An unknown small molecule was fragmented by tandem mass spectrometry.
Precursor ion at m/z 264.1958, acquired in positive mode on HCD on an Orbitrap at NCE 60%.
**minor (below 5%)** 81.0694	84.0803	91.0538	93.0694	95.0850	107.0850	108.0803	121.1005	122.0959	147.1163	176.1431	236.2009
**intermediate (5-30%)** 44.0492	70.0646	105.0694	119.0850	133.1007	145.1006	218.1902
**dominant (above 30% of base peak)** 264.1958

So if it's [M+H]+, the molecule itself is 264.1958 - 1.0073 = 263.1885 Da.
Only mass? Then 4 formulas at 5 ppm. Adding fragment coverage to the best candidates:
C16H25NO2 0.0 ppm, 100%
C9H25N7S -2.6 ppm, 44%
C13H26FNO3 -4.4 ppm, 47%
The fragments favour C16H25NO2 (0.0 ppm; RDBE 5).
With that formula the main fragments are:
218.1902 C15H24N+, loss of formic acid (or H2O + CO) (CH2O2)
119.0850 C9H11+, loss of C7H15NO2
105.0694 C8H9+, loss of C8H17NO2
70.0646 C4H8N+, loss of C12H18O2; pyrrolinium (proline/pyrrolidine immonium)
44.0492 C2H6N+, loss of C14H20O2
Assign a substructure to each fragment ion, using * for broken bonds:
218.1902 *C1C(C(C)C)C(*)C2N(C)CC3CCC1C32C
The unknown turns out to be Dendrobine; its formula is C16H25NO2 and its SMILES is CC(C)C1C2OC(=O)C1C1CCC3CN(C)C2C31C.
Structural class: Organoheterocyclic compounds / Indoles and derivatives
